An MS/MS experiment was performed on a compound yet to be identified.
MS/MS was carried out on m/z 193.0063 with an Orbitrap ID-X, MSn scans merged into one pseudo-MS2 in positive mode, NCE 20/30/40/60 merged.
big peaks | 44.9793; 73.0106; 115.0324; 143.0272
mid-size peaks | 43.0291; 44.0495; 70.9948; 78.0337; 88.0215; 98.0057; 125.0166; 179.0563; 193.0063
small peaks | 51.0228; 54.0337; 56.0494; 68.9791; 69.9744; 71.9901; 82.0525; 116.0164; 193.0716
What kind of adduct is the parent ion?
[M+H-H2O]+
State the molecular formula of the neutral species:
C8H6N2O3S
Resolved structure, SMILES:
Cc1csc2ncc(C(=O)O)c(=O)n12
